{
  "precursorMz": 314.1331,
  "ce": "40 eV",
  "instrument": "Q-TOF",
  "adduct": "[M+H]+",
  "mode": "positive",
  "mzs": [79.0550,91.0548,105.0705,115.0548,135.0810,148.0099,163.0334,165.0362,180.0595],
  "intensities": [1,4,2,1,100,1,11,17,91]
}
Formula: C17H19N3OS
Smiles: CCc1cc2c(NCc3cc(C)c(O)c(C)c3)ncnc2s1
